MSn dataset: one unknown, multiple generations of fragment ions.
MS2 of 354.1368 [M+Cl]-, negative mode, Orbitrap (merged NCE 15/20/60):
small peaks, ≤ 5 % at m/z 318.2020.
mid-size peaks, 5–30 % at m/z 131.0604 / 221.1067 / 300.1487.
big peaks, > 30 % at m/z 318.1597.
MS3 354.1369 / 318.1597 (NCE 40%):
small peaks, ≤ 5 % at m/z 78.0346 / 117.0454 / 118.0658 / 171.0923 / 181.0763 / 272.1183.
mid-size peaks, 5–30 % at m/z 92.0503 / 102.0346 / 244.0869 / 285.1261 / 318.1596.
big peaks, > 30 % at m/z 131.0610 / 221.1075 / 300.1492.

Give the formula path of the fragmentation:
C20H21ClN3O-, minus ClH gives C20H20N3O-
Deduce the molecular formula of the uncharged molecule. C20H21N3O. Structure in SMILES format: c1ccc2c(c1)NC1=C(C(=O)CC(C)(C)C1)C(c1ccccn1)N2.
